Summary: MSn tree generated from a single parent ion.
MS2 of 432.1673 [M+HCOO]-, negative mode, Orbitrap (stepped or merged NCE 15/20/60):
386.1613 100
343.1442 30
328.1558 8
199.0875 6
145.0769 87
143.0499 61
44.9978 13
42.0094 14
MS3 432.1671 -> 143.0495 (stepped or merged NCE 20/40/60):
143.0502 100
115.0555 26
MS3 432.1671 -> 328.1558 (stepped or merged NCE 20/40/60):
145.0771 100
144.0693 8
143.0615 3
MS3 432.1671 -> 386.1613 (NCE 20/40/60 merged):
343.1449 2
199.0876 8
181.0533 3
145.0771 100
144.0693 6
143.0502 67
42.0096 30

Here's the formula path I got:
C23H22N5O4- -(C13H15N5O3)-> C10H7O-
C23H22N5O4- -(CH2O2)-> C22H20N5O2-
Q: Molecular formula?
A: C22H21N5O2
Q: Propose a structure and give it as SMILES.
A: Cc1ccc(-n2nnnc2CNC(=O)COc2ccc3ccccc3c2)cc1C
